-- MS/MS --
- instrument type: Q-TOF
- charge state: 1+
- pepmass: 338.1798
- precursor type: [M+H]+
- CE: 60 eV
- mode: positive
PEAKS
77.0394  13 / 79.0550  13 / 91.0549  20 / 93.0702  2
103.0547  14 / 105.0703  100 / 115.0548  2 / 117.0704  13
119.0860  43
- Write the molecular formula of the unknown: C18H27NO3S
- Top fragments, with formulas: 105.0703 C8H9+, 103.0547 C8H7+, 91.0549 C7H7+, 79.0550 C6H7+, 77.0394 C6H5+
- What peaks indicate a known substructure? 91.0549 = benzyl/tropylium, 77.0394 = phenyl
- Which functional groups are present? amide; sulfone; benzene ring
- Canonical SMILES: Cc1cccc(C(NC(=O)C2CCS(=O)(=O)CC2)C(C)(C)C)c1
